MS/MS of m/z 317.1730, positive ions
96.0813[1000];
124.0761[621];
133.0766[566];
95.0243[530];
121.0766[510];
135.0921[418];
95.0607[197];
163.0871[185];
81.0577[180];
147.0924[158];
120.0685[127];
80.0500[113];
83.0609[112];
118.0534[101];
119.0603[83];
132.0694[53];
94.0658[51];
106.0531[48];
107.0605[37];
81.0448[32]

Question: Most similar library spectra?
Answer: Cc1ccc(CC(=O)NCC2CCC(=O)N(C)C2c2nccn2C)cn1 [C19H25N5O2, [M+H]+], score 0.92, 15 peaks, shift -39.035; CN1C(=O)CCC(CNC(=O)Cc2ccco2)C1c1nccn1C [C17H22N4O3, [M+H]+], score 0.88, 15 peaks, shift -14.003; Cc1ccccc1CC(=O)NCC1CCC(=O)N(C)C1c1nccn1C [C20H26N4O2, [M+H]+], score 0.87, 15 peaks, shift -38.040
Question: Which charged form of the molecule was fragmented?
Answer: [M+H]+
Question: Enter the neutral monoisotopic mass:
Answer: 316.1648
Question: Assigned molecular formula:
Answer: C15H20N6O2
Question: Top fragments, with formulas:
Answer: 133.0766 C8H9N2+, 124.0761 C7H10NO+, 121.0766 C7H9N2+, 96.0813 C6H10N+, 95.0243 C4H3N2O+
Question: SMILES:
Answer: CN1C(=O)CCC(CNC(=O)c2cnc[nH]2)C1c1nccn1C
Question: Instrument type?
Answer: Bruker timsTOF Pro 2
Question: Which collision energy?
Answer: 60 eV
Question: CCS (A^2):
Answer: 172.3
